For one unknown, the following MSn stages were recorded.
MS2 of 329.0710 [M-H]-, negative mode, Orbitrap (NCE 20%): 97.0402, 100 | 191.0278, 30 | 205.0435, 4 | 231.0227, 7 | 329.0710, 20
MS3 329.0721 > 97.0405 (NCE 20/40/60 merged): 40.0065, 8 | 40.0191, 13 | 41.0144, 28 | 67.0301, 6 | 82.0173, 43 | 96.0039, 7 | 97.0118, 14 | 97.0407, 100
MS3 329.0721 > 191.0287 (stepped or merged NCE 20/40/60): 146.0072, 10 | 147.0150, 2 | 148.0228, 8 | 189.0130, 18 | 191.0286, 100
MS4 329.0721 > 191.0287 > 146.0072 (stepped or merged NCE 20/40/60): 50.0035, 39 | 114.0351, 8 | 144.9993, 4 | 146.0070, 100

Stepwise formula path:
C15H13N4O3S- -(C11H8N2O2S)-> C4H5N2O-
C15H13N4O3S- -(C6H6N2O2)-> C9H7N2OS- -(CH3NO)-> C8H4NS-
Q: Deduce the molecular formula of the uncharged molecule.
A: C15H14N4O3S
Q: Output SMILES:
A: Cc1cc(NC(=O)Cn2cnc3sc4c(c3c2=O)CCC4)no1
